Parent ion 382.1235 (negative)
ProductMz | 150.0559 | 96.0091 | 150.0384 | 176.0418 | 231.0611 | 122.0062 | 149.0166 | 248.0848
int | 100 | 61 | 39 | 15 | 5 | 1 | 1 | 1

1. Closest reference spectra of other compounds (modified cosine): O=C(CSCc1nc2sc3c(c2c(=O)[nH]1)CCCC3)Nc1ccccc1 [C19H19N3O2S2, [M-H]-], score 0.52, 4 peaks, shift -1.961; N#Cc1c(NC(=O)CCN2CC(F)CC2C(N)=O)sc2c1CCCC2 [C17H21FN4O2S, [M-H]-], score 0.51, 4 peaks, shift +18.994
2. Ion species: [M-H]-
3. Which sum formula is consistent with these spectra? C20H21N3O3S
4. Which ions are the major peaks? 231.0611 C12H11N2OS-; 176.0418 C9H8N2S-; 150.0559 C8H8NO2-; 150.0384 C8H8NS-; 96.0091 C4H2NO2-
5. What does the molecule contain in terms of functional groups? amide; imide; nitrile; thiophene
6. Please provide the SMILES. CC(C(=O)Nc1sc2c(c1C#N)CCCC2)N1C(=O)C2CC=CCC2C1=O
7. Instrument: Bruker timsTOF Pro 2
8. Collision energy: 60 eV
9. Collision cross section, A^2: 192.9
